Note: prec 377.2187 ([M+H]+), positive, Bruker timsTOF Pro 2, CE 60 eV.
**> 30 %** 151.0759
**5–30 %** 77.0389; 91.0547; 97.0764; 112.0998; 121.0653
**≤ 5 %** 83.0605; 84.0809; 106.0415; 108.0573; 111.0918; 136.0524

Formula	C19H28N4O4
Smiles	COCc1noc(C(C)N2CCN(Cc3cc(OC)cc(OC)c3)CC2)n1
